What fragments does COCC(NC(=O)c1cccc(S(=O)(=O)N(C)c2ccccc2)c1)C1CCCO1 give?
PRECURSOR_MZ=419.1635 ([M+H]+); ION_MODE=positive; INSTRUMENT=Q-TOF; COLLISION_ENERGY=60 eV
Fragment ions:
104.026/999 (C7H4O+); 184.076/765 (C12H10NO+)
217.111/722 (C13H15NO2+); 107.074/637 (C7H9N+)
105.034/535 (C7H5O+); 106.066/524 (C7H8N+)
97.066/293 (C6H9O+); 77.039/248 (C6H5+)
Ion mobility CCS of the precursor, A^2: 194.8
